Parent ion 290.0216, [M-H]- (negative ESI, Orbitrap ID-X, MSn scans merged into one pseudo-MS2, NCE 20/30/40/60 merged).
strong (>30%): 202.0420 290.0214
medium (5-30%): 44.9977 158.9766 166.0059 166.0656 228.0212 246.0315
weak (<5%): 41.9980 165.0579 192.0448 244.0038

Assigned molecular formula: C14H10ClNO4. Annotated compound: Lobenzarit. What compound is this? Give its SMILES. N(c1ccccc1C(=O)O)c1cc(Cl)ccc1C(=O)O.
